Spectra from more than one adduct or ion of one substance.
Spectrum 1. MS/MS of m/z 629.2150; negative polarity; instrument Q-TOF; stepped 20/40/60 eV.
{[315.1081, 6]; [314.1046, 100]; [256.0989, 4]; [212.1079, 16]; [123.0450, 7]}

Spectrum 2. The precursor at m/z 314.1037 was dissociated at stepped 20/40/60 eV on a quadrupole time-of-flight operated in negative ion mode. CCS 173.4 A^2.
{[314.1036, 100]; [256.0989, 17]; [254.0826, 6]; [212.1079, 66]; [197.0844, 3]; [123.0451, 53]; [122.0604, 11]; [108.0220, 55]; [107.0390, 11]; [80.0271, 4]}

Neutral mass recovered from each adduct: 315.1111 from 629.2150 as [2M-H]-, 315.1110 from 314.1037 as [M-H]-.
Q: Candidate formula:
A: C17H17NO5
Q: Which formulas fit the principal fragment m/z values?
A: from the [2M-H]- precursor, 314.1046 C17H16NO5-, 256.0989 C15H14NO3-, 212.1079 C14H14NO-, 123.0450 C7H7O2-
Q: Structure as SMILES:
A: COc1cccc(OCC(=O)NCc2cccc(C(=O)O)c2)c1
Q: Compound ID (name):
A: 3-{[2-(3-methoxyphenoxy)acetamido]methyl}benzoic acid
